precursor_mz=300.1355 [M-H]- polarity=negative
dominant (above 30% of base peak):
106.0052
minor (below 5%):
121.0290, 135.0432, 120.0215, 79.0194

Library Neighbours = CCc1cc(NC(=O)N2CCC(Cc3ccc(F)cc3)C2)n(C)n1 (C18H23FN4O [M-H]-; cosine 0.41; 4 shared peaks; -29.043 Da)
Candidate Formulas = C16H19N3O3 (+0.4 ppm), C8H21ClFN7O2 (-0.5 ppm), C13H23ClF3NO (+2.5 ppm), C11H20ClN7O (+3.3 ppm), C14H24NO4P (-5.0 ppm); 30 CHNOPSFCl formulas within 10 ppm
Formula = C16H19N3O3
Fragments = 135.0432 C8H7O2-; 121.0290 C7H5O2-; 106.0052 C4N3O-
Smiles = CCc1nc(C#N)c(NCCc2ccc(OC)c(OC)c2)o1
Instrument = Bruker timsTOF Pro 2
Collision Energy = 60 eV
Ccs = 176.1
